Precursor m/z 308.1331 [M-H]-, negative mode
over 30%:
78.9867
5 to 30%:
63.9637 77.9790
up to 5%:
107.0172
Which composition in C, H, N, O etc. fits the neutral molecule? C16H23NO3S. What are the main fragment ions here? 78.9867 CH3O2S-, 77.9790 CH2O2S-, 63.9637 O2S-. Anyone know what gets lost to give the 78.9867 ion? C15H19NO. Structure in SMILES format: CCS(=O)(=O)CC(=O)NC(c1ccccc1)C1CCCC1. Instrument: Bruker timsTOF Pro 2. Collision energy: 60 eV. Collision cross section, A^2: 175.6.
